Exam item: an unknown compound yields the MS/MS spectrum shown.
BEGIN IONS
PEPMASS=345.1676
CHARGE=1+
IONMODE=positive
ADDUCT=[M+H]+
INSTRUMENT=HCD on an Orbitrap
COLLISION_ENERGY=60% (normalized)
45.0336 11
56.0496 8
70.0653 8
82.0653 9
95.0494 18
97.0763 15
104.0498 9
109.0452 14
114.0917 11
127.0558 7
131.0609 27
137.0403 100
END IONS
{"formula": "C16H20N6O3", "smiles": "COCC(=O)N1CCN(C(=O)Cn2nnnc2-c2ccccc2)CC1"}
